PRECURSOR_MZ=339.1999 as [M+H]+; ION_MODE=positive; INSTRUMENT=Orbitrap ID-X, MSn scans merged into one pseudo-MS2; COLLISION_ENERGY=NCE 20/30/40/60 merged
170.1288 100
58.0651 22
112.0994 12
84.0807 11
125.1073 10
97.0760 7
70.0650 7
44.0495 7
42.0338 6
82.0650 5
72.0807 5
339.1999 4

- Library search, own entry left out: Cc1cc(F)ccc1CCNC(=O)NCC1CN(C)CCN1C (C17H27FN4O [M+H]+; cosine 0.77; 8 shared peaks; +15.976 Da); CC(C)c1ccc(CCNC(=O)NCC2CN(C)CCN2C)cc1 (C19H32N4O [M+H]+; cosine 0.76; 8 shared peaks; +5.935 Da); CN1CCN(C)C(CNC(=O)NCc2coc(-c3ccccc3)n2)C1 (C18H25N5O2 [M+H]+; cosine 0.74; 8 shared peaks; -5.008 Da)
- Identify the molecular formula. C14H25F3N4O2
- Parent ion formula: C14H26F3N4O2+
- MS2 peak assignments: 170.1288 C8H16N3O+; 125.1073 C7H13N2+; 112.0994 C6H12N2+; 84.0807 C5H10N+; 58.0651 C3H8N+
- List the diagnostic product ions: 84.0807 = tetrahydropyridinium (piperidine type)
- Enter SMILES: CN1CCN(C)C(CNC(=O)N2CCC(O)(C(F)(F)F)CC2)C1
